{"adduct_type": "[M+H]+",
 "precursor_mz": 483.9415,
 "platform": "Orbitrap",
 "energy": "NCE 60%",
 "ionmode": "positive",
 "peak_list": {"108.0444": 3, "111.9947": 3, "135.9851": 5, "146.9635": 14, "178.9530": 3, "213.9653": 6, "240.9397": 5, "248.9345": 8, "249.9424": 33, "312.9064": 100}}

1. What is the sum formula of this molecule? C18H11Cl2N3O3S3
2. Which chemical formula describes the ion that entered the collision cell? C18H12Cl2N3O3S3+
3. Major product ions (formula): 312.9064 C11H3Cl2N2OS2+, 248.9345 C10H2ClN2S2+, 135.9851 C6H2NOS+
4. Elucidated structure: CS(=O)(=O)c1ccc(NC(=O)c2cc(C#N)c(Sc3c(Cl)cncc3Cl)s2)cc1
